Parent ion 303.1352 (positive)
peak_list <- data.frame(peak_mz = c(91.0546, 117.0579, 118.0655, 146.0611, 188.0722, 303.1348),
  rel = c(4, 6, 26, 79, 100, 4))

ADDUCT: [M+H]+
NEUTRAL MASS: 302.1267
FORMULA: C16H18N2O4
SMILES: C1CN(C(C)=O)c2ccc(C(=O)NC3CC(C(=O)O)C3)cc21
NAME: (1s,3s)-3-(1-acetyl-2,3-dihydro-1H-indole-5-amido)cyclobutane-1-carboxylic acid
INSTRUMENT: Bruker timsTOF Pro 2
COLLISION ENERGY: stepped 20/40/60 eV
